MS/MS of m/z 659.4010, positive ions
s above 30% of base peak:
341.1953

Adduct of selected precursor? [2M+Na]+
What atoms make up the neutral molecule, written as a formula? C17H26N4O2
MS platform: Bruker timsTOF Pro 2
Which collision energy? 20 eV
CCS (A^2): 249.1
